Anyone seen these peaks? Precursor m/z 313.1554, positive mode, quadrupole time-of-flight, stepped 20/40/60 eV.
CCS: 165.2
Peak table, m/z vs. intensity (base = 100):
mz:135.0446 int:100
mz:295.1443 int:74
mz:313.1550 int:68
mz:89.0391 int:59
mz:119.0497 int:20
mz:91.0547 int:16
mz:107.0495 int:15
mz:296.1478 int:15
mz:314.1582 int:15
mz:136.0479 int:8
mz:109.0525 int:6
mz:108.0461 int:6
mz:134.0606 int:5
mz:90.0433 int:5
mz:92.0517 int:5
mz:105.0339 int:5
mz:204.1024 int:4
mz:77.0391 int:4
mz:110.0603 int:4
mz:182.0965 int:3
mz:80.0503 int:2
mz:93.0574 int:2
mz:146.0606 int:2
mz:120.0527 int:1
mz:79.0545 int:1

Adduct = [M+H]+
Formula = C18H20N2O3
Smiles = O=C(c1cccc(CO)c1)N1CCC(OCc2ccncc2)C1
